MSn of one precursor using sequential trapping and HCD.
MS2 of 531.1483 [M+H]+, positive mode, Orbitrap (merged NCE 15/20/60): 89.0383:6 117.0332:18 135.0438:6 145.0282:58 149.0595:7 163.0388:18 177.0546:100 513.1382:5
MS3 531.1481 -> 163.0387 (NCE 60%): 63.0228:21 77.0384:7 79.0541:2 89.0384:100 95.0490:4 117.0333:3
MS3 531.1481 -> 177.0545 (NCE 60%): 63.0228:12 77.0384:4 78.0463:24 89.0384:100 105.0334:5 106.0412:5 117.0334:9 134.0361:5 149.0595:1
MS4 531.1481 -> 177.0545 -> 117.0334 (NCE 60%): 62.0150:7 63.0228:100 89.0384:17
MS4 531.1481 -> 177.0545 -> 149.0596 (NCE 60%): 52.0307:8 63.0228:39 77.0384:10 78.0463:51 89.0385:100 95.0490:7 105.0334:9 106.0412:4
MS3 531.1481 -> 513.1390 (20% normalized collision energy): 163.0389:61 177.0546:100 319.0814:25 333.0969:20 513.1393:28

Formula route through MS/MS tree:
C26H27O12+ -(C17H20O9)-> C9H7O3+
C26H27O12+ -(C16H18O9)-> C10H9O3+ -(C2H4O2)-> C8H5O+
C26H27O12+ -(C16H18O9)-> C10H9O3+ -(CO)-> C9H9O2+
C26H27O12+ -(H2O)-> C26H25O11+
Anyone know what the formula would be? C26H26O12
NP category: Shikimates and Phenylpropanoids / Phenylpropanoids (C6-C3) / Cinnamic acids and derivatives
Which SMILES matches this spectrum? C1C(O)C(OC(=O)C=Cc2ccc(O)c(O)c2)C(OC(=O)C=Cc2ccc(O)c(OC)c2)CC1(O)C(=O)O
Which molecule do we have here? 4-Caffeoyl-5-feruloylquinic acid
Which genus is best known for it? Coffea
